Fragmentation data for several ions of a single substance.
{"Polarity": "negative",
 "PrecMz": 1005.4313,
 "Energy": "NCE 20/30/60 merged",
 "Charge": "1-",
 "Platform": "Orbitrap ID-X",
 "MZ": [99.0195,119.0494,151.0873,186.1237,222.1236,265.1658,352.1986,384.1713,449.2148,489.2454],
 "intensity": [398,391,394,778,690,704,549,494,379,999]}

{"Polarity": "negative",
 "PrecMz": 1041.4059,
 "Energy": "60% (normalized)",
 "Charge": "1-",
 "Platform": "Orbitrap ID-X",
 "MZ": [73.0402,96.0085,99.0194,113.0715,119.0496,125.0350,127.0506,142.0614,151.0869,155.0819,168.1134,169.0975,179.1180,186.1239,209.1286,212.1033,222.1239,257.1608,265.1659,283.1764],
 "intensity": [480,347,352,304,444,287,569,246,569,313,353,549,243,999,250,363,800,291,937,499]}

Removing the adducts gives 1006.4386 from 1005.4313 as [M-H]-; 1006.4365 from 1041.4059 as [M+Cl]-.
1. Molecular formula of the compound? C43H66N12O12S2
2. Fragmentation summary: from the [M+Cl]- precursor, 186.1239 C8H16N3O2-; 99.0194 C3H3N2O2-; 73.0402 C2H5N2O-
3. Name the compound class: Carboxylic acids and derivatives / Amino acids, peptides, and analogues
4. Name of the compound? oxystin
5. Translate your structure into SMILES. CCC(C)C1NC(=O)C(Cc2ccc(O)cc2)NC(=O)C(N)CSSCC(C(=O)N2CCCC2C(=O)NC(CC(C)C)C(=O)NCC(N)=O)NC(=O)C(CC(N)=O)NC(=O)C(CCC(N)=O)NC1=O
6. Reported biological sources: Oxystelma esculentum
